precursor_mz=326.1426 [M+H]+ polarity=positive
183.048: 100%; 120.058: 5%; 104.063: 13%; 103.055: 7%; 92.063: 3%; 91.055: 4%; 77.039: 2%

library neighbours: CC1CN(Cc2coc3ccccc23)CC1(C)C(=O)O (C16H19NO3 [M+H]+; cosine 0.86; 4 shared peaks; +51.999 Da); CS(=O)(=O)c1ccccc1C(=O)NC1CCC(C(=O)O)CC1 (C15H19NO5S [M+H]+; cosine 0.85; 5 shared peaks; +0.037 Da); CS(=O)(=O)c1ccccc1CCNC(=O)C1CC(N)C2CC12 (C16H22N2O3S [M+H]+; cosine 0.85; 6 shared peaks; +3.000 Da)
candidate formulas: C9H23N7O2S2 (-0.4 ppm), C16H23NO4S (+1.7 ppm), C11H18F3N5O3 (-2.6 ppm), C14H20FN5OS (-6.0 ppm), C8H19F4N5O4 (-6.1 ppm); 38 CHNOPSFCl formulas within 10 ppm
formula: C16H23NO4S
precursor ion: C16H24NO4S+
name: N-[(3-methanesulfonyl-4-methylphenyl)methyl]-3-(propan-2-yl)oxetane-3-carboxamide
smiles: Cc1ccc(CNC(=O)C2(C(C)C)COC2)cc1S(C)(=O)=O
instrument: Bruker timsTOF Pro 2
collision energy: 40 eV
ccs: 176.8
